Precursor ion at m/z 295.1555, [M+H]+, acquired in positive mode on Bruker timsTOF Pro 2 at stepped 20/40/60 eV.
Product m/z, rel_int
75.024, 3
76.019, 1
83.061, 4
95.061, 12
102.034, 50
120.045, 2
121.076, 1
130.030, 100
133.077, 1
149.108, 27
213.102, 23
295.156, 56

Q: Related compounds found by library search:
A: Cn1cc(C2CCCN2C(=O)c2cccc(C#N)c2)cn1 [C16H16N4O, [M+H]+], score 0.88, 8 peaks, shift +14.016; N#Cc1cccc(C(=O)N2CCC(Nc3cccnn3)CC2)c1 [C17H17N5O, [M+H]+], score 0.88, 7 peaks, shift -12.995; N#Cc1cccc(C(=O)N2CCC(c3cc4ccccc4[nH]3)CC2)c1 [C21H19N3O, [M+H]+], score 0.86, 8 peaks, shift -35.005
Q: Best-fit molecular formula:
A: C17H18N4O
Q: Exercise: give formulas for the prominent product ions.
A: 213.102 C13H13N2O+; 149.108 C9H13N2+; 130.030 C8H4NO+; 102.034 C7H4N+; 95.061 C5H7N2+; 83.061 C4H7N2+; 75.024 C6H3+
Q: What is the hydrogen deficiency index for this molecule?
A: 11
Q: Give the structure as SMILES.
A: Cn1cc(C2CCCCN2C(=O)c2cccc(C#N)c2)cn1
